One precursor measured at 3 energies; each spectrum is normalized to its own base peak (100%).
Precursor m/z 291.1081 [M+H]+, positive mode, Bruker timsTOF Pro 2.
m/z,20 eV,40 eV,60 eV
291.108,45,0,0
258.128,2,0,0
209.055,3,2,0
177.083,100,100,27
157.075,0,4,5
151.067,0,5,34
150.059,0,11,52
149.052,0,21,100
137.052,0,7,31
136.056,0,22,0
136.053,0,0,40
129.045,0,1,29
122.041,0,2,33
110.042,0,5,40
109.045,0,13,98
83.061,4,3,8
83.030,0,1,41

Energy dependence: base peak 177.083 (C10H10FN2+) at low CE -> 149.052 (C8H6FN2+) at high CE.
fragments	177.083 C10H10FN2+, 151.067 C8H8FN2+, 150.059 C8H7FN2+, 149.052 C8H6FN2+, 137.052 C7H6FN2+, 129.045 C8H5N2+, 109.045 C7H6F+
formula	C14H15FN4S
smiles	CCn1c(CSc2nccn2C)nc2c(F)cccc21
